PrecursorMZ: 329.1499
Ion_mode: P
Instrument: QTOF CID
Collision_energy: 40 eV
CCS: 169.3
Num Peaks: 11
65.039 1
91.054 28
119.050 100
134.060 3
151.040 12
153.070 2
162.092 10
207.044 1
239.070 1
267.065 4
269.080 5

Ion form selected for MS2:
[M+H]+
So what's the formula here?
C18H20N2O4
Q: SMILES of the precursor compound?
COc1cccc(C(N)=O)c1OCc1cccc(C(=O)N(C)C)c1
